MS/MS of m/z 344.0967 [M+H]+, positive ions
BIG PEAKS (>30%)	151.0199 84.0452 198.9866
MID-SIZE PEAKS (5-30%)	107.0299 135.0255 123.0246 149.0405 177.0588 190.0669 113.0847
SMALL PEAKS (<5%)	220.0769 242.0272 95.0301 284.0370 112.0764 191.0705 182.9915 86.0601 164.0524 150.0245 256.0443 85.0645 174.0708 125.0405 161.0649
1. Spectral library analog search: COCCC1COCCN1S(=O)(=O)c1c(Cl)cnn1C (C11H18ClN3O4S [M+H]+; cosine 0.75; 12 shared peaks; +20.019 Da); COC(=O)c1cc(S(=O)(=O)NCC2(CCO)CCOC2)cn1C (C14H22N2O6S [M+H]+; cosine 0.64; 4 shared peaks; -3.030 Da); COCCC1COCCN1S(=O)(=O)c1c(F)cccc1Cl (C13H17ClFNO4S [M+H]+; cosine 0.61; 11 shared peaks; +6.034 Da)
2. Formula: C15H18FNO5S
3. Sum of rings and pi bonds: 7
4. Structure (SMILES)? COCCC1COCCN1S(=O)(=O)c1cc2cc(F)ccc2o1
5. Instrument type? Bruker timsTOF Pro 2
6. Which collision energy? 40 eV
7. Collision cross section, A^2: 168.8
